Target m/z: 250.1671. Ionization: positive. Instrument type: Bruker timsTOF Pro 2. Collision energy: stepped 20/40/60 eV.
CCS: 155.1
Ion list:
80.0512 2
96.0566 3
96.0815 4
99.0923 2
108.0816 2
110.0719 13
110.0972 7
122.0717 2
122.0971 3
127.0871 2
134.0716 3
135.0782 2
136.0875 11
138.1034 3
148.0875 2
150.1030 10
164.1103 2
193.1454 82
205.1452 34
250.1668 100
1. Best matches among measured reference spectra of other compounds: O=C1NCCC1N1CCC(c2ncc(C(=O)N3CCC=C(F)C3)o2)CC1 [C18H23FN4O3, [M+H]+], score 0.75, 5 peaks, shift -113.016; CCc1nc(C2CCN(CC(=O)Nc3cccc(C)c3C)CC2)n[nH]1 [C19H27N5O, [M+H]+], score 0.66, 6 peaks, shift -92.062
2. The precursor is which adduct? [M+H]+
3. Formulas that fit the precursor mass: C12H19N5O (+3.5 ppm), C11H24ClN3O (-3.9 ppm), C12H27NS2 (+5.3 ppm); 6 CHNOPSFCl formulas within 10 ppm
4. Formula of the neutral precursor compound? C12H19N5O
5. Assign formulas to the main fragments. 205.1452 C11H17N4+, 193.1454 C10H17N4+, 110.0719 C5H8N3+
6. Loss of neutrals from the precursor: CH3NO (formamide (or NH3 + CO)) to 205.1452
7. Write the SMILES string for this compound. N1CCC(N2CCCC(c3n[nH]c(C)n3)C2)C1=O
